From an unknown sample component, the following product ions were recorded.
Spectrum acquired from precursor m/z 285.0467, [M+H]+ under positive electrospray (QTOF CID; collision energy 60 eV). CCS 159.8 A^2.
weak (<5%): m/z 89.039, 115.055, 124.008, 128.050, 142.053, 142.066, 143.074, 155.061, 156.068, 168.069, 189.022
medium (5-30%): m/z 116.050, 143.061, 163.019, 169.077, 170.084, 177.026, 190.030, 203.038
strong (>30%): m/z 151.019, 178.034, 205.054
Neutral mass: 284.0386. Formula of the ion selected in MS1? C12H14ClN2O2S+. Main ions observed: 205.054 C11H10ClN2+, 203.038 C11H8ClN2+, 143.061 C9H7N2+. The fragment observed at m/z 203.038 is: C11H8ClN2+. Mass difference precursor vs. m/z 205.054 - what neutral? CH4O2S. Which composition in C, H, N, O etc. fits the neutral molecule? C12H13ClN2O2S. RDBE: 7. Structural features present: aniline nitrogen; benzene ring; pyridine; aryl chloride. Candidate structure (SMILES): CS(=O)(=O)CCNc1ccnc2ccc(Cl)cc12.
